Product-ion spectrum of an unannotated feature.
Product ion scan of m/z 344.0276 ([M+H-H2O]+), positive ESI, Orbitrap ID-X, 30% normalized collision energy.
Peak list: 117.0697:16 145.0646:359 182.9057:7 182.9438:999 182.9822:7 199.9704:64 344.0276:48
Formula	C17H16BrNO3
Smiles	O=C(NCC1(O)CCOc2ccccc21)c1cccc(Br)c1
